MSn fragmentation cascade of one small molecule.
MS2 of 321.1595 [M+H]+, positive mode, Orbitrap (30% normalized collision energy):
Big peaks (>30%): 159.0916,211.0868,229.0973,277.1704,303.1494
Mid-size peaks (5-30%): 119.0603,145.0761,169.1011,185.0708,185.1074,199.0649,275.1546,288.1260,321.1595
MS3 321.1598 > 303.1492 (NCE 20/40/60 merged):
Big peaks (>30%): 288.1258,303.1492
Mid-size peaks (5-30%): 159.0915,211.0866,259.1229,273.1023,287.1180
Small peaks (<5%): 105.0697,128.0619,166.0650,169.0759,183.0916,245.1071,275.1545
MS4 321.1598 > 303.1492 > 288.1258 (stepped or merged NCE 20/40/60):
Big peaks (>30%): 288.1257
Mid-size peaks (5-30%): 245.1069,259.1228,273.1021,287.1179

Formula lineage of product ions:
C20H21N2O2+ -(H2O)-> C20H19N2O+ -(CH3)-> C19H16N2O+
1. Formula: C20H20N2O2
2. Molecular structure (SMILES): Cc1ccc(C2Nc3ccccc3NC3=C2C(=O)OC(C)C3)cc1
3. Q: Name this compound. 3-methyl-11-(4-methylphenyl)-4,5,10,11-tetrahydropyrano[4,3-b][1,5]benzodiazepin-1(3H)-one
